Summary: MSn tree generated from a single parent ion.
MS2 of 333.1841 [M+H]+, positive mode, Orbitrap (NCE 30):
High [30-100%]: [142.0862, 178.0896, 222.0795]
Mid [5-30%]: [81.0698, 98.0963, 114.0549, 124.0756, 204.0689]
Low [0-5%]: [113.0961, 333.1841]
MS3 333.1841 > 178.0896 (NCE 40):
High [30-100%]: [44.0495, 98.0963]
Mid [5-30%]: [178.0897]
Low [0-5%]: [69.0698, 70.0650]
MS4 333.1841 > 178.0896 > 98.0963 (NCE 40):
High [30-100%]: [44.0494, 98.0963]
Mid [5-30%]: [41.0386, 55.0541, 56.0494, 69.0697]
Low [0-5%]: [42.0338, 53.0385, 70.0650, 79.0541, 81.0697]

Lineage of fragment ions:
C15H29N2O4S+ -(C8H13NO2)-> C7H16NO2S+ -(CH4O2S)-> C6H12N+
FORMULA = C15H28N2O4S
SMILES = CS(=O)(=O)C1CCCN(C(=O)NCCC2CCOCC2)CC1
